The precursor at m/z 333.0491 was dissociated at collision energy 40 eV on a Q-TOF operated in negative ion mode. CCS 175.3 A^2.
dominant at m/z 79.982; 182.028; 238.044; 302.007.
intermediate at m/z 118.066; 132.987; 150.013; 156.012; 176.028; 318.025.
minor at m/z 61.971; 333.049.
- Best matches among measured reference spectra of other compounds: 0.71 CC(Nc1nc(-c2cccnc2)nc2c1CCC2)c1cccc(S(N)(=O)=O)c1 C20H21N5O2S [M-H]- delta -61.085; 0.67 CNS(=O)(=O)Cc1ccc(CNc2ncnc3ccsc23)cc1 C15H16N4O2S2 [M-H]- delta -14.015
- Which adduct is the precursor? [M-H]-
- Candidate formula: C14H14N4O2S2
- Compound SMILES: CC(Nc1ncnc2ccsc12)c1cccc(S(N)(=O)=O)c1
